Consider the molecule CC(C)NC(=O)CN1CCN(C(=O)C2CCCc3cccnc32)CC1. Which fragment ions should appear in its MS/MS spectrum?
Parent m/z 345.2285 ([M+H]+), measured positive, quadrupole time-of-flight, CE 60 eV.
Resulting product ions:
0-5%: 159.093 [C10H11N2+] / 115.054 [C9H7+] / 90.047 [C7H6+] / 89.039 [C7H5+]
5-30%: 160.077 [C10H10NO+] / 130.066 [C9H8N+] / 99.092 [C5H11N2+]
30-100%: 132.081 [C9H10N+] / 117.058 [C8H7N+]
Collision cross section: 181.9
